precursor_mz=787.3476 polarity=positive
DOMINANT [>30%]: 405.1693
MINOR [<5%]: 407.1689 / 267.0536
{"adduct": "[2M+Na]+", "formula": "C16H26N6O3S", "instrument": "Bruker timsTOF Pro 2", "collision_energy": "60 eV", "ccs": "264.8"}
